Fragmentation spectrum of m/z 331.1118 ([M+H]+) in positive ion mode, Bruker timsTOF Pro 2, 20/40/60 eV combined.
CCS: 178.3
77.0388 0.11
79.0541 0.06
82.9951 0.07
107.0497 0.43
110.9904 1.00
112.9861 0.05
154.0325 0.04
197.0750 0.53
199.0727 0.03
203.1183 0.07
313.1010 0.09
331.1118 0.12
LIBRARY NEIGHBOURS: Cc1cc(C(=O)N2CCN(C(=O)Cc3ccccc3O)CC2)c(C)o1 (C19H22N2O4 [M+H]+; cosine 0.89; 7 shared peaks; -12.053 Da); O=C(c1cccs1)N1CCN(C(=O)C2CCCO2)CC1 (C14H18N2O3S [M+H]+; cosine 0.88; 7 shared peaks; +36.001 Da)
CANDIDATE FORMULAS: C17H18N2O3S (+2.2 ppm), C12H22ClF2N2O2P (-9.2 ppm), C14H14N6O4 (-9.5 ppm); 74 CHNOPSFCl formulas within 10 ppm
FORMULA: C17H18N2O3S
SMILES: c1cccc(O)c1CC(=O)N1CCN(C(=O)c2ccsc2)CC1
